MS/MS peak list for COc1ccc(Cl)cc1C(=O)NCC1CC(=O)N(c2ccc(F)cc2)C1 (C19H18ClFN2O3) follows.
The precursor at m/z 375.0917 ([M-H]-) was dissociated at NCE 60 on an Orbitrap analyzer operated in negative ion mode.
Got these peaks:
strong (>30%): 41.998 111.000
medium (5-30%): 82.029
